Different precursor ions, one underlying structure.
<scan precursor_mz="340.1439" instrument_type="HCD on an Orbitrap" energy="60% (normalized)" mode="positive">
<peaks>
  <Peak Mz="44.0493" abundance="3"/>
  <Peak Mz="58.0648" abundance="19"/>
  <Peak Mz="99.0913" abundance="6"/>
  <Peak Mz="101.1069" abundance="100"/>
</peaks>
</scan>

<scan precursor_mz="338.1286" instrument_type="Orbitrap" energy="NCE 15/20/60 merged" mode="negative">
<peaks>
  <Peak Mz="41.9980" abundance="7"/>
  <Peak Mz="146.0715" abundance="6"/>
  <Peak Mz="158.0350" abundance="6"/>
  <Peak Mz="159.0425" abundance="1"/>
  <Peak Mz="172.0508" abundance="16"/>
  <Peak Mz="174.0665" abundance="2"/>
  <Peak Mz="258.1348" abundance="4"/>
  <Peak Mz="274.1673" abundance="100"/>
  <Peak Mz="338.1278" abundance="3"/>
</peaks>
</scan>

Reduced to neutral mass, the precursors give 339.1366 from 340.1439 as [M+H]+; 339.1359 from 338.1286 as [M-H]-.
Q: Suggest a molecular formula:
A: C14H21N5O3S
Q: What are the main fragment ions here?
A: from the [M+H]+ precursor, 101.1069 C5H13N2+, 99.0913 C5H11N2+, 58.0648 C3H8N+
Q: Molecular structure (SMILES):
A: O=S1(=O)N(C)c2ccc(NC(=O)N3CCN(C)CC3)cc2N1C
